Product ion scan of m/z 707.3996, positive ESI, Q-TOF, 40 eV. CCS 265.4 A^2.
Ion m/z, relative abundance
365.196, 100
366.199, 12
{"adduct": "[2M+Na]+", "formula": "C19H26N4O2", "smiles": "Cc1ccn(-c2ccccc2CNC(=O)NCCC2CCCCO2)n1"}
